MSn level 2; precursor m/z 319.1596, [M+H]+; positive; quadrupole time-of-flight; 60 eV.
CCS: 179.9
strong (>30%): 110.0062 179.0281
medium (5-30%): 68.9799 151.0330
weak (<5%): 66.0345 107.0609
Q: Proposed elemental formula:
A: C16H22N4OS
Q: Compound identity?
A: 1-(cyclopropylmethyl)-4-{1,3-dimethyl-1H-thieno[2,3-c]pyrazole-5-carbonyl}piperazine
Q: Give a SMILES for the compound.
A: C(=O)(c1cc2c(C)nn(C)c2s1)N1CCN(CC2CC2)CC1
